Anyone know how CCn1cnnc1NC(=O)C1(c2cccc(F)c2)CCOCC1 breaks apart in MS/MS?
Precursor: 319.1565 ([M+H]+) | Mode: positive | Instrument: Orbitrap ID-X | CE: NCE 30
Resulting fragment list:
strong (>30%): 113.082 [C4H9N4+] 161.076 [C11H10F+] 179.087 [C11H12FO+]
medium (5-30%): 109.045 [C7H6F+] 123.060 [C8H8F+] 135.060 [C9H8F+] 139.062 [C5H7N4O+] 149.076 [C10H10F+] 151.092 [C10H12F+] 319.157 [C16H20FN4O2+]
weak (<5%): 83.049 [C5H7O+]
